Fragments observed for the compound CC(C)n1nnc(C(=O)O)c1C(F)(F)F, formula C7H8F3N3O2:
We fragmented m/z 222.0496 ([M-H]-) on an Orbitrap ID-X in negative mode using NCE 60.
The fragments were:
mz <- c(40.0188, 50.0031, 57.0141, 63.0236, 68.9952, 80.0500, 87.9999, 90.0344, 92.9952, 106.9984, 110.0406)
ab <- c(2, 7, 4, 5, 100, 14, 11, 8, 5, 15, 10)
annotation <- c(NA, NA, NA, NA, "CF3-", NA, NA, NA, NA, NA, NA)
